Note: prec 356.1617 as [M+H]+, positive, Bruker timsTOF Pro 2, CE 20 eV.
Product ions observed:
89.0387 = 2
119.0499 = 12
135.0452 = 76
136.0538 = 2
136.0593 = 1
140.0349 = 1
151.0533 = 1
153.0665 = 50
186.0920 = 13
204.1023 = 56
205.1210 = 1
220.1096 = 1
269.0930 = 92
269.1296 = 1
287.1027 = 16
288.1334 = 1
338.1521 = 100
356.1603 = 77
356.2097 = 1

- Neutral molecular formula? C19H21N3O4
- Which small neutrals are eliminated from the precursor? H2O (water) to 338.1521
- Write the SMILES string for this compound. c1(CO)cccc(C(=O)N2CCC(Oc3ccnc(C(=O)NC)c3)C2)c1
